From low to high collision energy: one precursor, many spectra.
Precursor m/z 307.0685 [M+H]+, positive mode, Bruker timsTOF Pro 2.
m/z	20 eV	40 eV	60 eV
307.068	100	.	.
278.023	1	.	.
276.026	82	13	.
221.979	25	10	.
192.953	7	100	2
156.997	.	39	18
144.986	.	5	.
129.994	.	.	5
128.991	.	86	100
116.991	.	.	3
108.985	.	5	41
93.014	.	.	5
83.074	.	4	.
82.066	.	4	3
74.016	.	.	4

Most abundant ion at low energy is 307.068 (C12H17ClFN2O2S+); at high energy it is 128.991 (C6H3ClF+).
{"fragments": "276.026 C11H12ClFNO2S+, 221.979 C7H6ClFNO2S+, 192.953 C6H3ClFO2S+, 128.991 C6H3ClF+", "formula": "C12H16ClFN2O2S", "smiles": "CNC1CCN(S(=O)(=O)c2cccc(Cl)c2F)CC1"}
